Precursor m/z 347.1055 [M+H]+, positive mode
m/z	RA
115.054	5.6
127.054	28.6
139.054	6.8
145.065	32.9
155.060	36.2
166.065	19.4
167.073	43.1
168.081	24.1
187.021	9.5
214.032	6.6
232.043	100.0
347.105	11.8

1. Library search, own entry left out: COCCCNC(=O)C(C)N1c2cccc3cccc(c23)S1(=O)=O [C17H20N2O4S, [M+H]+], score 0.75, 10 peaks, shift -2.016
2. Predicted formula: C17H18N2O4S
3. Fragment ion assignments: 232.043 C12H10NO2S+, 214.032 C12H8NOS+, 168.081 C12H10N+, 166.065 C12H8N+, 127.054 C10H7+
4. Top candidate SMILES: O=S1(=O)c2cccc3cccc(c23)N1C(C)C(=O)N1CCOCC1
5. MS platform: Orbitrap ID-X, MSn scans merged into one pseudo-MS2
6. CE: stepped or merged NCE 20/30/40/60
